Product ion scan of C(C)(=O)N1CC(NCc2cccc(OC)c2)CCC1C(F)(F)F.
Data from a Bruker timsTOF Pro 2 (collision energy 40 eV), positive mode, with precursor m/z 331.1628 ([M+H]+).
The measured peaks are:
strong (>30%): 121.0655
medium (5-30%): 91.0553 152.0691 [C6H9F3N+]
weak (<5%): 77.0398 106.0422
CCS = 177.5
